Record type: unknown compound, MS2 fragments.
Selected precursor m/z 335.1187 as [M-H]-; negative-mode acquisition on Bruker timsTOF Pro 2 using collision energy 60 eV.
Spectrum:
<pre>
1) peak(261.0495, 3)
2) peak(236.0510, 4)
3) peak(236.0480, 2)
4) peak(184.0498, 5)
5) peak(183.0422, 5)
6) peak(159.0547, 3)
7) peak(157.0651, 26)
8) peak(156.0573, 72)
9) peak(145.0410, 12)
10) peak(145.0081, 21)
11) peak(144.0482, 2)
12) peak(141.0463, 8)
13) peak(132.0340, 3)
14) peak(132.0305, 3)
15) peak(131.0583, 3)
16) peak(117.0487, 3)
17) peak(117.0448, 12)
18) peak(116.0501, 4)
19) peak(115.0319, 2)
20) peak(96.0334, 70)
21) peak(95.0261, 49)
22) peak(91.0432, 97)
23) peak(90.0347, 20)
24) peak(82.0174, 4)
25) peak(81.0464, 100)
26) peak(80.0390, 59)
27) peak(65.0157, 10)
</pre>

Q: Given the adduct [M-H]-, what is the neutral mass? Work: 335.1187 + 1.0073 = 336.1260 Da.
63 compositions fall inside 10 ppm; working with C15H20N4O3S (+1.1 ppm; RDBE 8).
Product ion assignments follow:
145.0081 C4H5N2O2S-, loss of C11H14N2O
117.0448 C7H5N2-, loss of C8H14N2O3S
91.0432 C6H5N-, loss of C9H14N3O3S
90.0347 C6H4N-, loss of C9H15N3O3S
81.0464 C4H5N2-, loss of C11H14N2O3S
80.0390 C4H4N2-, loss of C11H15N2O3S
65.0157 C3HN2-, loss of C12H18N2O3S
Which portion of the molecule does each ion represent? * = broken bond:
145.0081 *S(=O)(=O)c1cn(C)cn1
91.0432 *Nc1ccccc1*
90.0347 *Nc1ccccc1*
81.0464 *c1cn(C)cn1
Formula C15H20N4O3S - structure CCC(C)NC(=O)c1ccccc1NS(=O)(=O)c1cn(C)cn1.
